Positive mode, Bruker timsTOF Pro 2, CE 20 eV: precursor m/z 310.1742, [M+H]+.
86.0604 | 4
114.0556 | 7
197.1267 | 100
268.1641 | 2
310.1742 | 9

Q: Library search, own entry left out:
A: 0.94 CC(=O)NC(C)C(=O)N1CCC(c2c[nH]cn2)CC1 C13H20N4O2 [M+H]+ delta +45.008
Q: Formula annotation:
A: C13H22F3N3O2
Q: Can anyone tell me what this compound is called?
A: N-{1-[6-methyl-4-(2,2,2-trifluoroethyl)-1,4-diazepan-1-yl]-1-oxopropan-2-yl}acetamide
Q: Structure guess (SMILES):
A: CC(NC(C)=O)C(=O)N1CCN(CC(F)(F)F)CC(C)C1
